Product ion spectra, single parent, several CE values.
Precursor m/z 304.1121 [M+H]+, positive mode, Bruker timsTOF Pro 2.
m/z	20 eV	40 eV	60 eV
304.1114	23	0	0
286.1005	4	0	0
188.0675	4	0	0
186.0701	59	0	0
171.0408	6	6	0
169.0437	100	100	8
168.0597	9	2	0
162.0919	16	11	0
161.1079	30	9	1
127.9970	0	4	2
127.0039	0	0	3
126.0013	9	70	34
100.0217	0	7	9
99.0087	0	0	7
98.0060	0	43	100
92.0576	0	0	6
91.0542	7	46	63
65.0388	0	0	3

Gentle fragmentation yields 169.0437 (C7H9N2OS+) as the main ion, while stronger fragmentation makes 98.0060 (C4H4NS+) the main ion.
FORMULA: C15H17N3O2S
SMILES: Cc1ncc(C(=O)NCCNC(=O)Cc2ccccc2)s1
